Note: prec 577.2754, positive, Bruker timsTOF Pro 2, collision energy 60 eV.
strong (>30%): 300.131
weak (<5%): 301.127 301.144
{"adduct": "[2M+Na]+", "formula": "C14H19N3O3", "fragments": "300.131 C14H19N3NaO3+"}
